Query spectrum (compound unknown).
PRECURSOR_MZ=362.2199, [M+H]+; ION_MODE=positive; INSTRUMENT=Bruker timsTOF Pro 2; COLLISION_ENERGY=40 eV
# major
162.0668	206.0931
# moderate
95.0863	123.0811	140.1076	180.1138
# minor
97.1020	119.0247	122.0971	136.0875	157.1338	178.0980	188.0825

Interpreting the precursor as [M+H]+ gives M = 362.2199 - 1.0073, i.e. 361.2126 Da.
Mass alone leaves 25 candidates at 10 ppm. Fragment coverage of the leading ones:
C15H28FN5O4 +0.3 ppm, 99%
C18H27N5O3 +3.4 ppm, 100%
C13H28ClN9O +5.8 ppm, 81%
C13H25F2N9O -6.6 ppm, 81%
C15H29ClFN7 -8.5 ppm, 100%
Candidate C18H27N5O3 preferred (+3.4 ppm, RDBE 8); candidates such as C15H29ClFN7 achieve the same coverage only with more heteroatom kinds.
Major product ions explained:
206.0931 C10H12N3O2+, loss of C8H16N2O
180.1138 C9H14N3O+, loss of C9H14N2O2
162.0668 C8H8N3O+, loss of C10H20N2O2
140.1076 C8H14NO+, loss of C10H14N4O2
123.0811 C8H11O+, loss of C10H17N5O2
95.0863 C7H11+, loss of C11H17N5O3
Substructure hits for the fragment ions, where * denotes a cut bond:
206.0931 *C(=O)Nc1ccc(N2CCOCC2)nc1
180.1138 *Nc1ccc(N2CCOCC2)nc1
140.1076 *C1CCCCCC1C(N)=O
123.0811 *C(=O)C1CCCCCC1*
Best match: NC(=O)C1CCCCCC1NC(=O)Nc1ccc(N2CCOCC2)nc1 [C18H27N5O3]
A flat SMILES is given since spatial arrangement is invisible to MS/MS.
